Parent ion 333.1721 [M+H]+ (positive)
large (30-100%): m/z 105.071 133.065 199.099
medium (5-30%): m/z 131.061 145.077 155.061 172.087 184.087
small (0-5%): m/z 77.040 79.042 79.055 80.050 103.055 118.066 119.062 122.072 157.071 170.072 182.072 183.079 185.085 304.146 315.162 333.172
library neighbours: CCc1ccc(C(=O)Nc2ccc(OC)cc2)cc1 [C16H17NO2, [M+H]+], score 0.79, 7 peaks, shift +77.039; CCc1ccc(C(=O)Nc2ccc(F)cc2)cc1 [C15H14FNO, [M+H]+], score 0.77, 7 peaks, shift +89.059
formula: C20H20N4O
fragments: 199.099 C11H11N4+; 184.087 C11H10N3+; 172.087 C10H10N3+; 155.061 C10H7N2+; 145.077 C9H9N2+; 133.065 C9H9O+; 131.061 C8H7N2+; 105.071 C8H9+
groups: amide, benzene ring, pyridine, imidazole
smiles: C1(c2cccnc2)c2[nH]cnc2CCN1C(=O)c1cc(C)cc(C)c1
instrument: Bruker timsTOF Pro 2
collision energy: 40 eV
ccs: 188.3
